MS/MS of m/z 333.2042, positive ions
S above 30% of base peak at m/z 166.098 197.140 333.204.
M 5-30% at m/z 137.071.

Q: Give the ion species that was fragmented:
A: [M+H]+
Q: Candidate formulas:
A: C16H24N6O2 (+2.6 ppm), C21H26F2O (+5.3 ppm), C20H28O4 (-5.5 ppm); 28 CHNOPSFCl formulas within 10 ppm
Q: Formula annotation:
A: C16H24N6O2
Q: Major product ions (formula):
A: 197.140 C9H17N4O+; 166.098 C8H12N3O+; 137.071 C7H9N2O+
Q: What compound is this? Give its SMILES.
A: O=C(Cc1cc(C)nn1C)N(C)CC1OCCC1c1nc(C)n[nH]1
Q: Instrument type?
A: Bruker timsTOF Pro 2
Q: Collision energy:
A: 20 eV
Q: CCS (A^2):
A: 180.4
